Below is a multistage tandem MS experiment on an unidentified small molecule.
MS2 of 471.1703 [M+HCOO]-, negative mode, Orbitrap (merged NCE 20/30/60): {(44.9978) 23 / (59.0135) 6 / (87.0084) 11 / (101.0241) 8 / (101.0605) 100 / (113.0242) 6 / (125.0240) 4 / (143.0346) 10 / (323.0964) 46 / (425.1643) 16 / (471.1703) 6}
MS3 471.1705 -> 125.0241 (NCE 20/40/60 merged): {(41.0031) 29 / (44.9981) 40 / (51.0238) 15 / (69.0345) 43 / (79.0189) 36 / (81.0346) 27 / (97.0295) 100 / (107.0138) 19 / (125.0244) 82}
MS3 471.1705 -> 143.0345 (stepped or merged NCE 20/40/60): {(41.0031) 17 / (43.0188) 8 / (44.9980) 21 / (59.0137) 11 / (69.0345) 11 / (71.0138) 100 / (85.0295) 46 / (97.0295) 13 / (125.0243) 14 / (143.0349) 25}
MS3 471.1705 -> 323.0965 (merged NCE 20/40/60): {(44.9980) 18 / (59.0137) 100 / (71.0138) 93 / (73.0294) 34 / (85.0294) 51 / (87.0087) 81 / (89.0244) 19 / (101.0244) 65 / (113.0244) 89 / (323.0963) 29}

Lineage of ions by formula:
C18H31O14- -(C12H26O11)-> C6H5O3-
C18H31O14- -(C12H24O10)-> C6H7O4-
C18H31O14- -(C6H12O4)-> C12H19O10-
formula: C17H30O12
class: Acyltrehaloses
smiles: CCC(C)C(=O)OC1C(OC2OC(CO)C(O)C(O)C2O)OC(CO)C(O)C1O
